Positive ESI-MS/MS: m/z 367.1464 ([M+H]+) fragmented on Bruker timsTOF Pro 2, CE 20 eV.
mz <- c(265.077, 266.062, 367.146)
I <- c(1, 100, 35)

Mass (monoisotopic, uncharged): 366.1380
Precursor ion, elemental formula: C21H20FN2O3+
Anyone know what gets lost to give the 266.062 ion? C5H11NO
Empirical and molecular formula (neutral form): C21H19FN2O3
RDBE: 13
Anyone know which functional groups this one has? amide, benzene ring, aryl fluoride
Enter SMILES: C1CC(NC(=O)c2ccccc2-c2ncc(-c3ccccc3F)o2)CCO1
What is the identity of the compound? 2-[5-(2-fluorophenyl)-1,3-oxazol-2-yl]-N-(oxan-4-yl)benzamide
